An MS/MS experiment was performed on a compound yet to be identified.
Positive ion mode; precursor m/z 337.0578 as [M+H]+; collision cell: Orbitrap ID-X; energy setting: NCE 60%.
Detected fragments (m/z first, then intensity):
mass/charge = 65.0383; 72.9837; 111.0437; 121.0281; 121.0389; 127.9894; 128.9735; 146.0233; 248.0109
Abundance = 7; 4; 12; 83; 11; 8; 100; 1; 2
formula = C15H13ClN2O5
groups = carboxylic acid; amide; benzene ring; furan; aryl chloride
name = 3-{[4-(5-chlorofuran-2-amido)phenyl]formamido}propanoic acid
smiles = O=C(O)CCNC(=O)c1ccc(NC(=O)c2ccc(Cl)o2)cc1
